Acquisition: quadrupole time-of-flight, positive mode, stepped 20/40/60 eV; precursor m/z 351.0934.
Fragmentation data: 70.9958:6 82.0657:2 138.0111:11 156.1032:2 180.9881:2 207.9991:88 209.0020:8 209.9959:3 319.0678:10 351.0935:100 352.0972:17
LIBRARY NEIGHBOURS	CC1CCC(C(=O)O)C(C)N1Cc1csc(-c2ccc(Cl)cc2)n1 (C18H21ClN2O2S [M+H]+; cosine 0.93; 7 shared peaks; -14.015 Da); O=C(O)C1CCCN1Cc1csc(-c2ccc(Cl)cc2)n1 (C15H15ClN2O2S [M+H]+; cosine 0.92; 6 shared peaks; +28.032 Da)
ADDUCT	[M+H]+
CANDIDATE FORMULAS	C17H19ClN2O2S (+1.6 ppm), C9H23ClN4O4S2 (+3.4 ppm), C11H14N10S2 (+4.8 ppm), C14H20Cl2F4O (+9.7 ppm); 117 CHNOPSFCl formulas within 10 ppm
FORMULA	C17H19ClN2O2S
SMILES	COC(=O)C1CCN(Cc2csc(-c3ccc(Cl)cc3)n2)CC1
